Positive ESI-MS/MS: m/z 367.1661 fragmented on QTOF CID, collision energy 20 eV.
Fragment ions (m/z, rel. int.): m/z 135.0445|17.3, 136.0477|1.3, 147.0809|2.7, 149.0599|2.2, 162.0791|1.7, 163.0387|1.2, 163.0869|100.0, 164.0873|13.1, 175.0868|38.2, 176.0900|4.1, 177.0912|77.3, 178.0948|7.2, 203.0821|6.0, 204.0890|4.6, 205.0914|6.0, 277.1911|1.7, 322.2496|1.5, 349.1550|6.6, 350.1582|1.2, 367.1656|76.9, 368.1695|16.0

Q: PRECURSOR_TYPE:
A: [M+H]+
Q: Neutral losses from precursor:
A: H2O (water) to 349.1550
Q: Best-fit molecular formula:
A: C21H22N2O4
Q: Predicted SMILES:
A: CC1(C)Cc2cccc(OCC(=O)Nc3ccc4c(c3)NC(=O)CC4)c2O1
